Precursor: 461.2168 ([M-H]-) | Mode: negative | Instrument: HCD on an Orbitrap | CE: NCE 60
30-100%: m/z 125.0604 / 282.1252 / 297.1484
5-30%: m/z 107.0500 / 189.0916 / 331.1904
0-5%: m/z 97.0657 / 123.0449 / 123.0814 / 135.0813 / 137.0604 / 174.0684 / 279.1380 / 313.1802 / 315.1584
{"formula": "C25H34O8", "fragments": "297.1484 C19H21O3-; 282.1252 C18H18O3-; 125.0604 C7H9O2-", "class": "Lipids and lipid-like molecules > Steroids and steroid derivatives > Pregnane steroids", "groups": "carboxylic acid; ester; ketone; alcohol; steroid-type tetracycle", "name": "hydrocortisone hemisuccinate", "smiles": "CC12CCC(=O)C=C1CCC1C2C(O)CC2(C)C1CCC2(O)C(=O)COC(=O)CCC(=O)O"}
